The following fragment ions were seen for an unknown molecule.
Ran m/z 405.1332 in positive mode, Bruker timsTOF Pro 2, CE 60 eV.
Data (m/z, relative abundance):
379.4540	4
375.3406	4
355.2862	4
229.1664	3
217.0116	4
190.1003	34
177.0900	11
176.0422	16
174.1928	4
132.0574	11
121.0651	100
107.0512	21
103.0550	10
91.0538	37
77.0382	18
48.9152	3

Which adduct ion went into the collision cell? [M+Na]+
Anyone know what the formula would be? C20H19FN4O3
Deduced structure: CCOc1ccc2c(c1)C(NC(=O)c1cn(-c3ccc(F)cc3)nn1)CCO2
